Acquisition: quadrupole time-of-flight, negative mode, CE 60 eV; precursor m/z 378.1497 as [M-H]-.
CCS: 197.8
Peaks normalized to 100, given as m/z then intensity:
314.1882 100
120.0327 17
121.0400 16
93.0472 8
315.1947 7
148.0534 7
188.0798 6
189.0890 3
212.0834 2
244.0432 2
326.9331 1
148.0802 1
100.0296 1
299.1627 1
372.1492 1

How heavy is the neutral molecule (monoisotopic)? 379.1566
Annotate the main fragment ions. 121.0400 C6H5N2O-; 120.0327 C6H4N2O-; 93.0472 C5H5N2-
Which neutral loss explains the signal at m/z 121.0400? C12H19NO3S
From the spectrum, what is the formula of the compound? C18H25N3O4S
Top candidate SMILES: CC1(C)CN(C(=O)c2ccc(S(N)(=O)=O)nc2)CC2(CC3CCC2C3)O1
Which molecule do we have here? 5-{[(1S,2R,4R)-6',6'-dimethylspiro[bicyclo[2.2.1]heptane-2,2'-morpholin]-4'-yl]carbonyl}pyridine-2-sulfonamide
